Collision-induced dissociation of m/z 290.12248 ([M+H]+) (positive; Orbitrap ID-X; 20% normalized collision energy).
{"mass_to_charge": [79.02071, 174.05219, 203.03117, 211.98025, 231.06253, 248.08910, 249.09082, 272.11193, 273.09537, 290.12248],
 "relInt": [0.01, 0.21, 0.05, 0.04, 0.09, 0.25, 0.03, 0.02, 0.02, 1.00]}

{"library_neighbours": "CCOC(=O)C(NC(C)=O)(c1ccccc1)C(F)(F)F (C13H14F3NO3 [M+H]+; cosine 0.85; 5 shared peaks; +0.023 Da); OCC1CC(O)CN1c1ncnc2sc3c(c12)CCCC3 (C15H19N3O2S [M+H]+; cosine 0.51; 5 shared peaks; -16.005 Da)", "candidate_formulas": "C7H20ClN5O5 (-0.3 ppm), C11H14F3N5O (+0.5 ppm), C13H18ClF2N3 (-1.8 ppm), C11H22F3NS2 (+2.2 ppm), C10H21F2NO4S (-2.5 ppm); 13 CHNOPSFCl formulas within 5 ppm", "formula": "C11H14F3N5O", "precursor_ion": "C11H15F3N5O+", "smiles": "Cc1nc(NC(CO)CC(F)(F)F)c2cnn(C)c2n1"}
